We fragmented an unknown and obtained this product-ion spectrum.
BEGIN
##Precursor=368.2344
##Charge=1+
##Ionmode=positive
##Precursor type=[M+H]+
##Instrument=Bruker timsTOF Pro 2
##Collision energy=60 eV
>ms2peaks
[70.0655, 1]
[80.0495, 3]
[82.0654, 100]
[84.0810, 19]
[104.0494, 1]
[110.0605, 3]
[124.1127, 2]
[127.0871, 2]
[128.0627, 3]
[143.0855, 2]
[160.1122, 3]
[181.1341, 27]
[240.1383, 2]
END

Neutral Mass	367.2260
Precursor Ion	C22H30N3O2+
Fragments	181.1341 C10H17N2O+, 84.0810 C5H10N+, 82.0654 C5H8N+
Formula	C22H29N3O2
Rdbe	10
Groups	amide, tertiary amine, benzene ring, pyrrolidine
Smiles	CC(C)c1oc(C2CCCN2CC(=O)NCC2CC2)nc1-c1ccccc1
